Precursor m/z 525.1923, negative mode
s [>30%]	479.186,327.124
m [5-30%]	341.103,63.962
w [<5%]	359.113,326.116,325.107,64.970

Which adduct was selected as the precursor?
[M+HCOO]-
Formula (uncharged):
C24H28N6O3S
Top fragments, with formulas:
479.186 C24H27N6O3S-; 63.962 O2S-
Structure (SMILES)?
CN(C)CCNS(=O)(=O)Cc1cccc(Nc2nccc(Oc3ccc4[nH]c(C)cc4c3)n2)c1
Name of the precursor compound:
Sulfatinib
Instrument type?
Orbitrap ID-X
Which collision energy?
NCE 20%
